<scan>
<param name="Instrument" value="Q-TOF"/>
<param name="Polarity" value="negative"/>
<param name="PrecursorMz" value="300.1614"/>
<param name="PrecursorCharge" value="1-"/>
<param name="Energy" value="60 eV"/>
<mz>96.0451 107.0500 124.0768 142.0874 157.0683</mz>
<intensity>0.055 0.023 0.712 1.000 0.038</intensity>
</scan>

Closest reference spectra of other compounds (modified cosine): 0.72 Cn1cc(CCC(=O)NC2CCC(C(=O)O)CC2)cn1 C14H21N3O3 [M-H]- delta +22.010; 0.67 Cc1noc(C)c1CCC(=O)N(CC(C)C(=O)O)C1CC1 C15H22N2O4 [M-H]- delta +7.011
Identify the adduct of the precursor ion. [M-H]-
What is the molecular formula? C18H23NO3
What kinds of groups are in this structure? carboxylic acid; amide; benzene ring
Give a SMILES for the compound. C=CC(CC(=O)NC1CCC(C(=O)O)CC1)c1ccccc1
